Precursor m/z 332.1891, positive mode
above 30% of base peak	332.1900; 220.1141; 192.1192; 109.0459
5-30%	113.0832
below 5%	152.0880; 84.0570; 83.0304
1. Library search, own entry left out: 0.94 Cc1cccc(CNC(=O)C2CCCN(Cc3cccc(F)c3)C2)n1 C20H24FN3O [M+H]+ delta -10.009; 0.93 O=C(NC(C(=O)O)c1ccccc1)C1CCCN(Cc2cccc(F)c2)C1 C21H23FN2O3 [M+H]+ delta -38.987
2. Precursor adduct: [M+H]+
3. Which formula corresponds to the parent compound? C17H22FN5O
4. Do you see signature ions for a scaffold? 109.0459 = fluorobenzyl
5. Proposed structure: Cn1cnnc1CNC(=O)C1CCCN(Cc2cccc(F)c2)C1
6. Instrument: Bruker timsTOF Pro 2
7. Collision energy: 20/40/60 eV combined
8. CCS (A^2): 171.7
